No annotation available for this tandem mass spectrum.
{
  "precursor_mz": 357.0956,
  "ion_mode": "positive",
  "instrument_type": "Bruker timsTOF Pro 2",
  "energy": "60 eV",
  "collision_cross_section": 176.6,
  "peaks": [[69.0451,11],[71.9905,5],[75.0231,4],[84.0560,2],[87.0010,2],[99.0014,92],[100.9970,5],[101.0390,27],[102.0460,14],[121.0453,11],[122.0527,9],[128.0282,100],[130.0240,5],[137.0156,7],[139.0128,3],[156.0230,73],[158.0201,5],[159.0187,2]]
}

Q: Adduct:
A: [M+H]+
Q: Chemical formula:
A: C15H18ClFN4OS
Q: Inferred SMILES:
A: Cc1nnc(SC(C)c2ccc(F)c(Cl)c2)n1CC(=O)N(C)C
